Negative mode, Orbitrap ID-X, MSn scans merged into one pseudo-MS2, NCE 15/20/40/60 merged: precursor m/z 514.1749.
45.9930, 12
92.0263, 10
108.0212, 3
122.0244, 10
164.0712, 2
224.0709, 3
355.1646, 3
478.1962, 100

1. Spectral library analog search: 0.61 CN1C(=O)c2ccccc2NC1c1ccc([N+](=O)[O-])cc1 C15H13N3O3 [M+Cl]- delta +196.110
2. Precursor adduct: [M+Cl]-
3. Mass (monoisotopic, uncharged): 479.2056
4. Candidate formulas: C26H29N3O6 (-0.3 ppm), C21H36Cl2FN5S (+0.5 ppm), C19H34F5N3OS2 (-1.8 ppm), C14H32F2N7O7P (-2.9 ppm); 106 CHNOPSFCl formulas within 5 ppm
5. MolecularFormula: C26H29N3O6
6. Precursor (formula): C26H29ClN3O6-
7. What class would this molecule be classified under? Pyridines and derivatives / Hydropyridines
8. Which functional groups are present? ester; methoxy; tertiary amine; nitro; benzene ring
9. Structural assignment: COC(=O)C1=C(C)NC(C)=C(C(=O)OCCN(C)Cc2ccccc2)C1c1cccc([N+](=O)[O-])c1
10. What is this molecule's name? Nicardipine
